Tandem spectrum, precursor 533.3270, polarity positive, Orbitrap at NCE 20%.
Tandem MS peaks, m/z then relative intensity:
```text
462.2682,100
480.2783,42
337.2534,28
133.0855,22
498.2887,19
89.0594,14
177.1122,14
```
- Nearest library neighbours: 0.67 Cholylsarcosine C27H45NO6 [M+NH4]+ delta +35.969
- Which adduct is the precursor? [M+NH4]+
- What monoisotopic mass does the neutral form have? 515.2917
- MolecularFormula: C26H45NO7S
- Structural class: Steroids and steroid derivatives
- Can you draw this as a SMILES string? CC(CCC(=O)NCCS(=O)(=O)O)C1CCC2C3C(O)CC4CC(O)CCC4(C)C3CC(O)C12C
- Known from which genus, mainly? Homo
